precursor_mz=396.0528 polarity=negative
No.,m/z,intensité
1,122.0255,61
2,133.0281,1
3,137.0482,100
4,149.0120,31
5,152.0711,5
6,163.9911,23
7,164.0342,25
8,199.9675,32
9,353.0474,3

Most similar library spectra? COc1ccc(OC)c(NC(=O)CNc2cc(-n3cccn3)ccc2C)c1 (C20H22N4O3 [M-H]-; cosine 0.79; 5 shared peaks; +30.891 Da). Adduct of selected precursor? [M-H]-. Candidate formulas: C14H20ClNO8S (+0.7 ppm), C17H17Cl2N3O4 (+1.2 ppm), C27H11NOS (+9.9 ppm); 193 CHNOPSFCl formulas within 10 ppm. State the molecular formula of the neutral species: C17H17Cl2N3O4. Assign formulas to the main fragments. 199.9675 C8H4Cl2NO-; 164.0342 C8H6NO3-; 163.9911 C8H3ClNO-; 152.0711 C8H10NO2-. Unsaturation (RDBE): 10. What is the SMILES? COc1ccc(OC)c(NC(=O)CNc2cc(C(N)=O)c(Cl)cc2Cl)c1. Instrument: Bruker timsTOF Pro 2. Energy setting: 40 eV. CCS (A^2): 188.7.
